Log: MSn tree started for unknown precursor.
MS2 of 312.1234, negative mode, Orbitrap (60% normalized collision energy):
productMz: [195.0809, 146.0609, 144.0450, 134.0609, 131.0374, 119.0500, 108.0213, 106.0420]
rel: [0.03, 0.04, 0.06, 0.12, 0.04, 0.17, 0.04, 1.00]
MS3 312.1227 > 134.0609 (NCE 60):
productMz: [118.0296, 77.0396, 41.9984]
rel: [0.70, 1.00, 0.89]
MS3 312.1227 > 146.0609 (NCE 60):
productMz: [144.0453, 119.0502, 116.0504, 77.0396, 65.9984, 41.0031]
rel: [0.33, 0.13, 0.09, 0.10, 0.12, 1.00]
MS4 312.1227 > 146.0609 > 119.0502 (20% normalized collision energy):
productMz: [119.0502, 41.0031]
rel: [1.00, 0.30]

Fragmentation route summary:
C18H18NO4- -(C10H10O3)-> C8H8NO-
C18H18NO4- -(C9H10O3)-> C9H8NO- -(CHN)-> C8H7O-
{"adduct": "[M-H]-", "formula": "C18H19NO4", "smiles": "COc1ccccc1CC(C(=O)O)N(C)C(=O)c1ccccc1"}
